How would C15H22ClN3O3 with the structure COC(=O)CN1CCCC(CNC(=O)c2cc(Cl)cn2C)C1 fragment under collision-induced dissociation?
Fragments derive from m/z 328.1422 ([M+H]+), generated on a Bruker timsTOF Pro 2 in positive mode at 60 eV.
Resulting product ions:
m=78.0341;h=30.6 C5H4N+
m=86.9998;h=29.5
m=110.0967;h=3.8 C7H12N+
m=111.9952;h=2.1 C5H3ClN+
m=114.0110;h=40.8 C5H5ClN+
m=142.0059;h=100.0 C6H5ClNO+
CCS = 176.1
